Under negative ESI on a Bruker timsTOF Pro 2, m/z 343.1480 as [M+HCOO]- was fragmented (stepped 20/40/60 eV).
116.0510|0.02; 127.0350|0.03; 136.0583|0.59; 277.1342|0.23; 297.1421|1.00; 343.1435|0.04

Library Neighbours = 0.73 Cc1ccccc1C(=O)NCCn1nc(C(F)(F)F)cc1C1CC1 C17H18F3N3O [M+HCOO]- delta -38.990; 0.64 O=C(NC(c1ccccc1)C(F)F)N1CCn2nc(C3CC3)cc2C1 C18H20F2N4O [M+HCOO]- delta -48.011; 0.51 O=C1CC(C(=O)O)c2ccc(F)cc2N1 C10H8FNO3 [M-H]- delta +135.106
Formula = C15H20F2N2O2
Fragments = 297.1421 C15H19F2N2O2-; 277.1342 C15H18FN2O2-; 127.0350 C7H5F2-
Neutral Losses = CH2O2 (formic acid from the adduct) to 297.1421
Rdbe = 6
Smiles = CC1(C)OCCC1NC(=O)NCc1ccc(C(F)F)cc1
